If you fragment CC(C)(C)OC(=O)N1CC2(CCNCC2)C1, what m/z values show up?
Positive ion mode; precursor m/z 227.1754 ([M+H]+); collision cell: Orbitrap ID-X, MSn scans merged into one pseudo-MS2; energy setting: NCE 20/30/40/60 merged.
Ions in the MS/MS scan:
42.034:50 56.049:55 69.070:31 96.080:46 98.096:365 110.096:37 127.123:559 171.113:999 227.175:382
